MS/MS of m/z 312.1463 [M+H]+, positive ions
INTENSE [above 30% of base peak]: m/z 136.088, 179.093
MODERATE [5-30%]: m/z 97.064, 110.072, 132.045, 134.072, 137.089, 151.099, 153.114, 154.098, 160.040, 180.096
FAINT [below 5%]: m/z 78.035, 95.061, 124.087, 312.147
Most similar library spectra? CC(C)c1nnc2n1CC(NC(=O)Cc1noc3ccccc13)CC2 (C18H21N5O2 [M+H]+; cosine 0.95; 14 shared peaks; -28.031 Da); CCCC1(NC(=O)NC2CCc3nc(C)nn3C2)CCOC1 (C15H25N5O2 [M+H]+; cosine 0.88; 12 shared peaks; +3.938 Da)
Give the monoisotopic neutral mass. 311.1382
Which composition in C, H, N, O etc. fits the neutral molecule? C16H17N5O2
Peak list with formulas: 179.093 C8H11N4O+, 136.088 C7H10N3+, 110.072 C5H8N3+
What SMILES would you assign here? c1cccc2c(CC(=O)NC3CCc4nnc(C)n4C3)noc12
Instrument: Bruker timsTOF Pro 2
Which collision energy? 40 eV
CCS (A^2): 170.9
